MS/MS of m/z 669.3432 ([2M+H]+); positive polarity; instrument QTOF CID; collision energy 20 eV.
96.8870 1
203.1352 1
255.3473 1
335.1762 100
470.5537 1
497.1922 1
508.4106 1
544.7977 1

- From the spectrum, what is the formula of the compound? C21H22N2O2
- Rings/DBs: 12
